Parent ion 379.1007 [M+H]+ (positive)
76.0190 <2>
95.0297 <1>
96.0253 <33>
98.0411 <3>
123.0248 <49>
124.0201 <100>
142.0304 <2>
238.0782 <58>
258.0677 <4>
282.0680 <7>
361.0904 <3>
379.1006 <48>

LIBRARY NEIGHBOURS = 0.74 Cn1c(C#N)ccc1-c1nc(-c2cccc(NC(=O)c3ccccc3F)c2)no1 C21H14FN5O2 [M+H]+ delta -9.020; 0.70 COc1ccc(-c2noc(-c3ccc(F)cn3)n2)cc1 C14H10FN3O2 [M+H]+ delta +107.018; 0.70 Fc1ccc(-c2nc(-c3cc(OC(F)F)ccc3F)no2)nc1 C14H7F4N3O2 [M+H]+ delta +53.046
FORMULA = C20H12F2N4O2
PRECURSOR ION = C20H13F2N4O2+
FRAGMENTS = 282.0680 C15H9FN3O2+
SMILES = c1cnc(-c2nc(-c3cccc(NC(=O)c4ccccc4F)c3)no2)c(F)c1
NAME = 2-fluoro-N-{3-[5-(3-fluoropyridin-2-yl)-1,2,4-oxadiazol-3-yl]phenyl}benzamide
INSTRUMENT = Bruker timsTOF Pro 2
COLLISION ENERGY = 20 eV
CCS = 188.2
